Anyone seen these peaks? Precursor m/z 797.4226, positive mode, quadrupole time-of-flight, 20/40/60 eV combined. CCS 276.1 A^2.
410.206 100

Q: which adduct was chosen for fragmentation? [2M+Na]+
What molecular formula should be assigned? C21H29N3O4
Identify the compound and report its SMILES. O=C(CCc1nc(-c2ccc(C(C)C)cc2)no1)N(CC1CCOCC1)OC
